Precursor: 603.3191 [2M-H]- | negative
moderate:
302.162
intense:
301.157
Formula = C17H22N2O3
Precursor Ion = C34H43N4O6-
Fragments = 301.157 C17H21N2O3-
Instrument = Bruker timsTOF Pro 2
Collision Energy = 40 eV
Ccs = 237.9
